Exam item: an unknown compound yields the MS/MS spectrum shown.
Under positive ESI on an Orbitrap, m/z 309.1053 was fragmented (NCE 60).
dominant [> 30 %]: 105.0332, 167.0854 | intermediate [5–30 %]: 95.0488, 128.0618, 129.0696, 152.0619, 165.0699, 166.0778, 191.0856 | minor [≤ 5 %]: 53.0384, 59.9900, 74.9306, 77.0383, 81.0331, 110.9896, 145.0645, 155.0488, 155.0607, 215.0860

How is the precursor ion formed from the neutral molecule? [M+H]+
Formula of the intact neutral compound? C18H16N2OS
So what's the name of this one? 4-Methyl-5-benzoyl-6-phenyl-3,6-dihydropyrimidine-2(1H)-thione
Structure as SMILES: CC1=C(C(=O)c2ccccc2)C(c2ccccc2)NC(=S)N1
